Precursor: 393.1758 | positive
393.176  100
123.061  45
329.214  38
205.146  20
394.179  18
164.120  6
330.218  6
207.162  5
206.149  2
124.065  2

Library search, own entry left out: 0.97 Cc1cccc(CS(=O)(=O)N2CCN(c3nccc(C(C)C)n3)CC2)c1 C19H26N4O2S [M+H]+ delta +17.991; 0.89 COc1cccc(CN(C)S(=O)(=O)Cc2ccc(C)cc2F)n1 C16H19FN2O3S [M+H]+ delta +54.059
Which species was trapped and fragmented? [M+H]+
Formula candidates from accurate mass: C12H25N8O5P (-0.1 ppm), C19H25FN4O2S (+0.8 ppm), C12H28ClF2N6O2P (+4.4 ppm); 115 CHNOPSFCl formulas within 10 ppm
Formula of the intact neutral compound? C19H25FN4O2S
Structure, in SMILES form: Cc1ccc(CS(=O)(=O)N2CCN(c3nccc(C(C)C)n3)CC2)cc1F
Which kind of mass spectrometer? Bruker timsTOF Pro 2
Which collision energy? 20 eV
Collision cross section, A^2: 190.6
